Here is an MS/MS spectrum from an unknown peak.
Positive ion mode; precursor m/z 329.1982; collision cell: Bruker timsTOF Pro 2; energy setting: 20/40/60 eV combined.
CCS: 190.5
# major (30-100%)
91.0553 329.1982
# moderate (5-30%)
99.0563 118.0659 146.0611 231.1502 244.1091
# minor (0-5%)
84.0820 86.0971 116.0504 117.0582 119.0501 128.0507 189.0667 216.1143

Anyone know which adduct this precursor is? [M+H]+. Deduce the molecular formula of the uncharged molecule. C18H24N4O2. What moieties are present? amide, tertiary amine, benzene ring, piperidine. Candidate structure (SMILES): CCc1noc(C(=O)NCc2ccc(CN3CCCCC3)cc2)n1. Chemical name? 3-ethyl-N-({4-[(piperidin-1-yl)methyl]phenyl}methyl)-1,2,4-oxadiazole-5-carboxamide.
